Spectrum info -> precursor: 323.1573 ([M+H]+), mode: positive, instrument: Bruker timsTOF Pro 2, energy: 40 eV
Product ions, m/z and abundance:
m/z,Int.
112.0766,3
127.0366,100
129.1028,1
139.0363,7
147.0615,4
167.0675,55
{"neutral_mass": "322.1493", "precursor_ion": "C17H21F2N2O2+", "fragments": "167.0675 C10H9F2+, 139.0363 C8H5F2+, 127.0366 C7H5F2+, 112.0766 C6H10NO+", "formula": "C17H20F2N2O2", "rdbe": "8", "groups": "amide, benzene ring, pyrrolidine, aryl fluoride", "smiles": "CC1CN(C(=O)C2(c3c(F)cccc3F)CCC2)CC1C(N)=O"}
